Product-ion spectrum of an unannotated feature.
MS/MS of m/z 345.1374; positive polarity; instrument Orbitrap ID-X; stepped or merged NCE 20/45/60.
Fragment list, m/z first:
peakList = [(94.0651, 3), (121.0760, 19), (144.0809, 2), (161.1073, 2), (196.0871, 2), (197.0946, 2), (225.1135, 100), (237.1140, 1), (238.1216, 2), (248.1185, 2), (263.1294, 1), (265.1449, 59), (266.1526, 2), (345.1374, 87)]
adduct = [M+H]+
formula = C17H20N4O2S
smiles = CS(=O)(=O)C1CCN(c2nc(-c3cccnc3)nc3c2CCC3)C1
